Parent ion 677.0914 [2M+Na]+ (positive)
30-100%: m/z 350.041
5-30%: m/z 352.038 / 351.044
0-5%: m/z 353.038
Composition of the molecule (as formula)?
C13H14FN3O2S2
MS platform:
Bruker timsTOF Pro 2
Energy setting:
40 eV
CCS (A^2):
244.6
